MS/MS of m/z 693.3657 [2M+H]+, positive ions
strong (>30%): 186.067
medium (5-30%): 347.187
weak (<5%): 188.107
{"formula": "C21H22N4O", "fragments": "347.187 C21H23N4O+; 186.067 C10H8N3O+", "smiles": "Cc1cc(C)c2c(c1)CCN(C(=O)c1cnn(-c3ccccn3)c1C)C2", "instrument": "Bruker timsTOF Pro 2", "collision_energy": "60 eV", "ccs": "263.3"}
